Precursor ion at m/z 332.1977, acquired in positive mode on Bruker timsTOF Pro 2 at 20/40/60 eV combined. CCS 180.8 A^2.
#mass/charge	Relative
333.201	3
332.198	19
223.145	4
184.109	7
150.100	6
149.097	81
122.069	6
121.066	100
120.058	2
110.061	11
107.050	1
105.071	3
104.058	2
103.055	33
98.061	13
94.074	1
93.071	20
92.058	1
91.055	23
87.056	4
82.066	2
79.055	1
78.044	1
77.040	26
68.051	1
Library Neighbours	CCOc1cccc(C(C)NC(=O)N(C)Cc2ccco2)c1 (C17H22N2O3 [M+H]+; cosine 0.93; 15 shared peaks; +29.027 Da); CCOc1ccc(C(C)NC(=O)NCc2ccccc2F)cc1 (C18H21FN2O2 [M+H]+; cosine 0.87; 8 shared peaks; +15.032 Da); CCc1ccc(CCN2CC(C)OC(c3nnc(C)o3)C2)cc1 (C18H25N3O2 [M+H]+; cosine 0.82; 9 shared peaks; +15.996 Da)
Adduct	[M+H]+
Neutral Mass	331.1896
Candidate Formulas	C18H25N3O3 (+2.5 ppm), C17H30ClNO3 (-3.0 ppm), C15H26F5NO (-9.2 ppm); 24 CHNOPSFCl formulas within 10 ppm
Formula	C18H25N3O3
Smiles	CCOc1cccc(C(C)NC(=O)N(C)Cc2c(C)noc2C)c1
